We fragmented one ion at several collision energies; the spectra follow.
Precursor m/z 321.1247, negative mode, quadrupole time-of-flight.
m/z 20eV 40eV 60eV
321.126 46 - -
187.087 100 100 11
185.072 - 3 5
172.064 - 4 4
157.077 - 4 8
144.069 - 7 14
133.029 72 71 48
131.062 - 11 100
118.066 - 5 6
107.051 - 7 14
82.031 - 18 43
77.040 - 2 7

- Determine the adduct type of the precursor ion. [M-H]-
- Peak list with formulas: 187.087 C11H11N2O-, 144.069 C9H8N2-, 133.029 C8H5O2-, 107.051 C7H7O-, 82.031 C4H4NO-
- Which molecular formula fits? C19H18N2O3
- Inferred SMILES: Cc1coc(-c2ccc(C)c(NC(=O)Cc3ccccc3O)c2)n1
